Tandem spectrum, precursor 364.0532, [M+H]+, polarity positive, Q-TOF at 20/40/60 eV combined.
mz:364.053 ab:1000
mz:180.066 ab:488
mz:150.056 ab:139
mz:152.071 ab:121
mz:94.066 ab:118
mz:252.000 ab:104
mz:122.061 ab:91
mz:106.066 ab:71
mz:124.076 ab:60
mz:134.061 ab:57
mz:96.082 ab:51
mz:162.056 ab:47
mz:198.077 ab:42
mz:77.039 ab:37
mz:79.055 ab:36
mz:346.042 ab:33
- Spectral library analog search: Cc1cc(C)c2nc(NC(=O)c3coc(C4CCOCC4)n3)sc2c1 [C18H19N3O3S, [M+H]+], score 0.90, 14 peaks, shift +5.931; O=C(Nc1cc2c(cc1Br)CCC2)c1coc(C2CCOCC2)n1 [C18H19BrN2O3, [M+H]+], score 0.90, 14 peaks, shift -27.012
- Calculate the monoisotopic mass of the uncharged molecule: 363.0444
- Which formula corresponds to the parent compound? C16H14ClN3O3S
- Determine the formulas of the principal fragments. 180.066 C9H10NO3+; 152.071 C8H10NO2+; 150.056 C8H8NO2+
- Tentative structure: O=C(Nc1nc2ccc(Cl)cc2s1)c1coc(C2CCOCC2)n1
- Can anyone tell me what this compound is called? N-(6-chloro-1,3-benzothiazol-2-yl)-2-(oxan-4-yl)-1,3-oxazole-4-carboxamide
